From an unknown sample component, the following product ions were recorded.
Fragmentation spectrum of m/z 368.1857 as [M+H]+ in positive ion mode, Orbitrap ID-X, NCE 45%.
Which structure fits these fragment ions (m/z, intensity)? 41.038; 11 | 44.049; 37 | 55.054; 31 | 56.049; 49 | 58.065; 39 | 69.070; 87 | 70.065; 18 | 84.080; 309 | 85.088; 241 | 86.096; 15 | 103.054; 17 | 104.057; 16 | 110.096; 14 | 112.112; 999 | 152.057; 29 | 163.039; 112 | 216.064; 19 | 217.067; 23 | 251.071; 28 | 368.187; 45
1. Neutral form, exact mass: 367.1784
2. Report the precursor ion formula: C22H26NO4+
3. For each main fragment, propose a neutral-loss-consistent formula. 163.039 C9H7O3+, 112.112 C7H14N+, 85.088 C5H11N+, 84.080 C5H10N+, 69.070 C5H9+
4. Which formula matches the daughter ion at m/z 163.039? C9H7O3+
5. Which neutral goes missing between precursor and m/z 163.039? C13H19NO
6. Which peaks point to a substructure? 84.080 = tetrahydropyridinium (piperidine type)
7. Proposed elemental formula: C22H25NO4
8. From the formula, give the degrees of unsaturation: 11
9. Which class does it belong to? Benzenoids > Benzene and substituted derivatives > Benzophenones
10. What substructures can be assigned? ester, ketone, methoxy, tertiary amine, benzene ring, piperidine
11. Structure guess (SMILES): COC(=O)c1ccccc1C(=O)c1ccc(OCCN2CCCCC2)cc1
12. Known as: Pitofenone
